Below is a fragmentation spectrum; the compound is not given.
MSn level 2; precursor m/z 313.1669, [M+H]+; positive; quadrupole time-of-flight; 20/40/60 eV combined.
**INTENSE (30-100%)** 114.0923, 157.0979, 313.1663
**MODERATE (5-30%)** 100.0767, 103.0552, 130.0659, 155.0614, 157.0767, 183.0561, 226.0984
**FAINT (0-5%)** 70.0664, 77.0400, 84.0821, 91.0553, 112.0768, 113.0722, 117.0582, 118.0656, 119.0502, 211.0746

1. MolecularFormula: C17H20N4O2
2. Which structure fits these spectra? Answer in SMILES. Cc1ccc(-c2nc(C#N)c(NCCN3CCOCC3)o2)cc1
